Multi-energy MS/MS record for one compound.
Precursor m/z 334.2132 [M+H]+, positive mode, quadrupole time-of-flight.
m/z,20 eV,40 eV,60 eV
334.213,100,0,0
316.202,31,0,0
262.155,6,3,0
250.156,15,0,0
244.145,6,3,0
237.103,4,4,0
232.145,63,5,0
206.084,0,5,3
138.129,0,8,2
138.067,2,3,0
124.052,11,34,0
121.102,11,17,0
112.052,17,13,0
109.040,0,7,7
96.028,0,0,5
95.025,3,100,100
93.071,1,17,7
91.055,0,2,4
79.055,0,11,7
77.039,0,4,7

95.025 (C4H3N2O+) becomes the base peak at high energy, while 334.213 (C18H28N3O3+) holds that role at low energy.
Can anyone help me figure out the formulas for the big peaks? 316.202 C18H26N3O2+, 250.156 C13H20N3O2+, 232.145 C13H18N3O+, 124.052 C5H6N3O+, 121.102 C9H13+, 95.025 C4H3N2O+, 93.071 C7H9+, 79.055 C6H7+
Composition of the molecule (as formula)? C18H27N3O3
Any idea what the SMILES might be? O=C(c1ccnn1C1CCOCC1)N1CCC(O)(C2CCC2)CC1
Compound: 4-cyclobutyl-1-[1-(oxan-4-yl)-1H-pyrazole-5-carbonyl]piperidin-4-ol
